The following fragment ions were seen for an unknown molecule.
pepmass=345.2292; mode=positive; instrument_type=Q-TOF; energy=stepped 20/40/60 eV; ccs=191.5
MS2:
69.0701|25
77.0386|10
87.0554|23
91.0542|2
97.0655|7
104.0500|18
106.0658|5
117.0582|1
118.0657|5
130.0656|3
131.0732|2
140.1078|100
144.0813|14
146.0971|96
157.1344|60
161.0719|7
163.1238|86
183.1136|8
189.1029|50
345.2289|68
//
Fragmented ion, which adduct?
[M+H]+
Mass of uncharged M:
344.2212
Identify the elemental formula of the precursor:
C19H29N4O2+
Base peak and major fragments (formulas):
189.1029 C11H13N2O+, 163.1238 C10H15N2+, 157.1344 C8H17N2O+, 146.0971 C10H12N+, 140.1078 C8H14NO+
What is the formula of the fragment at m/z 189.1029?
C11H13N2O+
The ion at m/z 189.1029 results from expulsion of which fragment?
C8H16N2O
Diagnostic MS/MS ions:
77.0386 = phenyl
Composition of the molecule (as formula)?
C19H28N4O2
What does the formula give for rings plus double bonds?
8
Groups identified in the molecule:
amide, aniline nitrogen, urea, benzene ring, pyrrolidine
In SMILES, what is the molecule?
O=C(NCCNC(=O)C1CCCC1)NC1CCN(c2ccccc2)C1
